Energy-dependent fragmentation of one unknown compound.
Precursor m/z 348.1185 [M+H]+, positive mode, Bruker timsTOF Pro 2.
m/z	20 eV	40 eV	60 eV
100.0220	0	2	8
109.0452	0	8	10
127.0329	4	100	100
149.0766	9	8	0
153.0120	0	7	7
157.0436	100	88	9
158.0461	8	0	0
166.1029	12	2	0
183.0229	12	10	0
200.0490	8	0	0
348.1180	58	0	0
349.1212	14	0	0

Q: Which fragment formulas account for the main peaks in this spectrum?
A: 166.1029 C10H13FN+; 127.0329 C5H7N2S+
Q: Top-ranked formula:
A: C17H18FN3O2S
Q: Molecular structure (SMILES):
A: C1COCc2sc(NC(=O)NCC3(c4cccc(F)c4)CC3)nc21
